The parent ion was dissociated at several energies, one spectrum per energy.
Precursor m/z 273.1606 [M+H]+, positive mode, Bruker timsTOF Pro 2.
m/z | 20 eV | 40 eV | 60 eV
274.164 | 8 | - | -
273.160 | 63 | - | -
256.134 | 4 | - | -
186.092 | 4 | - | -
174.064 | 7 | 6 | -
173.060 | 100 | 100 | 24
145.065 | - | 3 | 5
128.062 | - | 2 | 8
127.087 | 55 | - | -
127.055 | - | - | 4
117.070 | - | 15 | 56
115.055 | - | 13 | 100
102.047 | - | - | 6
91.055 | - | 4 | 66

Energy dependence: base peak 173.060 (C11H9O2+) at low CE -> 115.055 (C9H7+) at high CE.
Fragments	173.060 C11H9O2+, 127.087 C6H11N2O+, 117.070 C9H9+, 115.055 C9H7+
Formula	C16H20N2O2
Smiles	Cc1c(C(=O)N2CCC(CN)C2)oc2c(C)cccc12
Name	1-[1-(3,7-dimethyl-1-benzofuran-2-carbonyl)pyrrolidin-3-yl]methanamine
